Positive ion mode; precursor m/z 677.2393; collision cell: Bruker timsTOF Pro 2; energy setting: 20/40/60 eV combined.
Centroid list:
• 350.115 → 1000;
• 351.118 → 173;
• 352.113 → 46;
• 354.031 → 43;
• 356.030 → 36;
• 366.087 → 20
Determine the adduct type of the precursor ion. [2M+Na]+
Give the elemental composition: C14H21N3O4S
